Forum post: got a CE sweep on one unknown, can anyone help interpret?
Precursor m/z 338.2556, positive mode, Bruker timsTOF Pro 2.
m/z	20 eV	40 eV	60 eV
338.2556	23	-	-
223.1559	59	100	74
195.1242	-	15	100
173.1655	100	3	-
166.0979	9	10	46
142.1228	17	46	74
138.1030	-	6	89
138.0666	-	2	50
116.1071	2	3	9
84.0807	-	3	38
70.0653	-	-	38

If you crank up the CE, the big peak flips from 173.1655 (C9H21N2O+) to 195.1242 (C9H15N4O+).
{"adduct": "[M+H]+", "formula": "C17H31N5O2", "smiles": "CCn1nc(C)c(NC(=O)N(C)CCN2CC(C)OC(C)C2)c1C", "name": "1-{2-[(2R,6S)-2,6-dimethylmorpholin-4-yl]ethyl}-3-(1-ethyl-3,5-dimethyl-1H-pyrazol-4-yl)-1-methylurea"}
